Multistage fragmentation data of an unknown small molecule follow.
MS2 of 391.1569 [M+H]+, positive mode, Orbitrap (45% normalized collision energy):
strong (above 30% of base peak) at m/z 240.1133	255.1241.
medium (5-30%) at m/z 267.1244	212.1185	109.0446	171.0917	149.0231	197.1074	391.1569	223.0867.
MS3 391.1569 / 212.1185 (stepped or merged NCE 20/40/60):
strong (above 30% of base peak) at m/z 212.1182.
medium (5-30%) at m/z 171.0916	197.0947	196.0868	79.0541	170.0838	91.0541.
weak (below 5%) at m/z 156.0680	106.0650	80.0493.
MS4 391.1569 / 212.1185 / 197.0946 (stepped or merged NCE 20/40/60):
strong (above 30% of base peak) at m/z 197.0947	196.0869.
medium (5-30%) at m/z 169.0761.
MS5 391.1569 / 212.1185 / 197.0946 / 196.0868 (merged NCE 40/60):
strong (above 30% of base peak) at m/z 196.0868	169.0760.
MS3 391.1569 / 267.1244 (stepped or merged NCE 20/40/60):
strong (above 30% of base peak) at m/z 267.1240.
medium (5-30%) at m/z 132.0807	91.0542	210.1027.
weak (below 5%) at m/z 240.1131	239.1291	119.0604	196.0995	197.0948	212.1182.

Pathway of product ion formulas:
C22H20FN4O2+, minus C7H5FO gives C15H15N4O+
Which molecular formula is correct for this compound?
C22H19FN4O2
Best-matching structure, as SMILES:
Cc1ccc(-n2nc3c(=O)n(CC(=O)c4ccc(F)cc4)nc(C)c3c2C)cc1
